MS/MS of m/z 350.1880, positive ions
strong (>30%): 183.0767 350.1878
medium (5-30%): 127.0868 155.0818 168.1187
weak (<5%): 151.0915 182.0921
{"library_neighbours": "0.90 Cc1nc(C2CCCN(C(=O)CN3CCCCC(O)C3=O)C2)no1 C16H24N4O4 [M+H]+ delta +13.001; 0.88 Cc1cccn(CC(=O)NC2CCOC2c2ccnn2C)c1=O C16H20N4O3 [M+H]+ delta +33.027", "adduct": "[M+H]+", "formula": "C18H24FN3O3", "fragments": "183.0767 C8H11N2O3+; 155.0818 C7H11N2O2+; 127.0868 C6H11N2O+", "smiles": "CCN1CCN(CC(=O)NCC(C)(C)c2ccccc2F)C(=O)C1=O", "instrument": "Bruker timsTOF Pro 2", "collision_energy": "20 eV", "ccs": "185.0"}
